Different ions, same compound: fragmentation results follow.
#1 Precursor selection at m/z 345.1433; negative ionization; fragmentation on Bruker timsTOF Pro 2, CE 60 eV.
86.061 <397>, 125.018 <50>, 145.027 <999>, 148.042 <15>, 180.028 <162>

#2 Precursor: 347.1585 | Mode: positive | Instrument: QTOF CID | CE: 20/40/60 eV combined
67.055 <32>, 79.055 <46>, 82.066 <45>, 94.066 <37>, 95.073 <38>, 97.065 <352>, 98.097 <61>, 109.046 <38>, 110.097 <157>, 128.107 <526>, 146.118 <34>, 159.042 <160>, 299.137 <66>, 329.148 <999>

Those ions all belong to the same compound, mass 346.1506 from 345.1433 as [M-H]-; 346.1512 from 347.1585 as [M+H]+.
formula: C16H21F3N2O3
fragments: from the [M-H]- precursor, 145.027 C7H4F3-, 86.061 C4H8NO-
smiles: CN(CC1(O)CCOCC1)C(=O)NCc1ccc(C(F)(F)F)cc1
